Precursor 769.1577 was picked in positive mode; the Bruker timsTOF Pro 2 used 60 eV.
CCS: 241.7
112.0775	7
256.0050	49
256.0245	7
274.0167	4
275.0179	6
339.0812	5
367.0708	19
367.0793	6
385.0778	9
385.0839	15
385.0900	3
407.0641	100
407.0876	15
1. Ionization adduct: [2M+H]+
2. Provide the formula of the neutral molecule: C17H15F3N2O3S
3. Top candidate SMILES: O=C(O)C1CCCN(C(=O)c2csc(-c3cccc(C(F)(F)F)c3)n2)C1
